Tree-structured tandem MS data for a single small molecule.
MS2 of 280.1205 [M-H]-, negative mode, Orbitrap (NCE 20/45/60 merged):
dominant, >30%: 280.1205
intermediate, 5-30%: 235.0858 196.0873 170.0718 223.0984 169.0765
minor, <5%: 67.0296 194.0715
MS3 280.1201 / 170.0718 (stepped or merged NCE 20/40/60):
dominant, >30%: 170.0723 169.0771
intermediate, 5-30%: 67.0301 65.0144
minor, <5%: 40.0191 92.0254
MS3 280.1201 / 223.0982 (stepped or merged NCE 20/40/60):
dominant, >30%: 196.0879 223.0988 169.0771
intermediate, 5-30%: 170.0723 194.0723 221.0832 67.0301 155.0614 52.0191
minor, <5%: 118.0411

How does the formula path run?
C15H14N5O-, minus C5H6N2O gives C10H8N3-
C15H14N5O-, minus C2H3NO gives C13H11N4-
1. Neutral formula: C15H15N5O
2. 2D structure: OCCn1cc(Nc2ccnc(-c3ccccc3)n2)cn1
